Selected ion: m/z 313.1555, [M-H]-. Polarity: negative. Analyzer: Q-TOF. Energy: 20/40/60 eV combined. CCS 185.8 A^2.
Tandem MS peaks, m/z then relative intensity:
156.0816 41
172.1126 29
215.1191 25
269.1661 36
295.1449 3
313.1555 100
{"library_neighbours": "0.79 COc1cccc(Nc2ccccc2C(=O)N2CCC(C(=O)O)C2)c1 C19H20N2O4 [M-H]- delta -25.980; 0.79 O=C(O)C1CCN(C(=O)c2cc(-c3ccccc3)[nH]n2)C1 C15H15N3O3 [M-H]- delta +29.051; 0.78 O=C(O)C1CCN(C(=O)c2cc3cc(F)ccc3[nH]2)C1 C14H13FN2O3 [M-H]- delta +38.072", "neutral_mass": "314.1630", "candidate_formulas": "C18H22N2O3 (-0.8 ppm), C11H22N8OS (-3.0 ppm), C18H25ClF2 (+4.7 ppm), C10H23FN4O6 (+8.3 ppm); 35 CHNOPSFCl formulas within 10 ppm", "formula": "C18H22N2O3", "fragments": "269.1661 C17H21N2O-; 172.1126 C12H14N-; 156.0816 C11H10N-", "rdbe": "9", "smiles": "CC(C)(C)c1ccc2cc(C(=O)N3CCC(C(=O)O)C3)[nH]c2c1", "name": "1-(6-tert-butyl-1H-indole-2-carbonyl)pyrrolidine-3-carboxylic acid"}
